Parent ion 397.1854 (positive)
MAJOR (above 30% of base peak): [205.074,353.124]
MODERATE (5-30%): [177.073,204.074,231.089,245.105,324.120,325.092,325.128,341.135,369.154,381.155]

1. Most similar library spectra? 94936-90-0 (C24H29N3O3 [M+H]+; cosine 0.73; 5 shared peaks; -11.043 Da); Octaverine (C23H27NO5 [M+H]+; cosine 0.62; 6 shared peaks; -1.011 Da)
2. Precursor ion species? [M+H]+
3. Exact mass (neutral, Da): 396.1773
4. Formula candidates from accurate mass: C19H23F3N4O2 (+2.1 ppm), C14H24ClF3N8 (+4.2 ppm), C18H33FO4S2 (-5.8 ppm), C19H29ClN4OS (+7.7 ppm), C11H25ClN10O4 (+8.2 ppm); 104 CHNOPSFCl formulas within 10 ppm
5. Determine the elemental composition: C19H23F3N4O2
6. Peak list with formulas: 381.155 C18H20F3N4O2+; 369.154 C17H20F3N4O2+; 353.124 C16H16F3N4O2+; 341.135 C16H18F3N3O2+; 325.128 C15H16F3N4O+; 325.092 C14H12F3N4O2+; 245.105 C12H13N4O2+; 231.089 C11H11N4O2+
7. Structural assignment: COc1cc2nc(N3CCC(C(F)(F)F)C4(CCC4)C3)nc(N)c2cc1OC
8. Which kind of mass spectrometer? Bruker timsTOF Pro 2
9. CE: 60 eV
10. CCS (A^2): 193.5
